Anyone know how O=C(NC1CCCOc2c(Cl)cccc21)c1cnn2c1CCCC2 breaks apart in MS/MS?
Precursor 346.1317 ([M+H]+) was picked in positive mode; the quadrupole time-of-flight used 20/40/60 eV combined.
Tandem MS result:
abundant (30-100%): 146.0734 / 149.0717 / 166.0979 / 181.0420 / 346.1329 | less abundant (5-30%): 123.0923 / 125.0159 / 145.0658
